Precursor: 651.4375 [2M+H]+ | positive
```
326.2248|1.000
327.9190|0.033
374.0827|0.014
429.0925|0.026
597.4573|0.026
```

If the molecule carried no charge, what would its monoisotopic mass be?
325.2154
Determine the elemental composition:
C20H27N3O
Major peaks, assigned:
326.2248 C20H28N3O+
MS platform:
Bruker timsTOF Pro 2
Collision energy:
20/40/60 eV combined
CCS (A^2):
248.1
